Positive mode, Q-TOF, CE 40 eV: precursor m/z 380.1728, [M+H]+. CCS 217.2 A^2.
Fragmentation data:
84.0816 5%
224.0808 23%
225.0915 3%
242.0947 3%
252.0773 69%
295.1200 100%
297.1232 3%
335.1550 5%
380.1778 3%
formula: C20H21N5O3
smiles: CCC1C(=O)NCCN1C(=O)c1cccc(-c2cnc3[nH]c(=O)n(C)c3c2)c1
